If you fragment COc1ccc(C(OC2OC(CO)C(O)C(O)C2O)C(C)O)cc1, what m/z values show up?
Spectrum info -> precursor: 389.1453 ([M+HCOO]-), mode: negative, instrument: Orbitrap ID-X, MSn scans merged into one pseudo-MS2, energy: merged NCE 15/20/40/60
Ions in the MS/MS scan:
44.9978 | 100 / 55.0188 | 3 / 59.0136 | 4 / 71.0137 | 9 / 73.0294 | 4 / 85.0294 | 4 / 101.0243 | 13 / 113.0244 | 6 / 161.0454 | 11 / 343.1375 | 21 / 389.1436 | 8
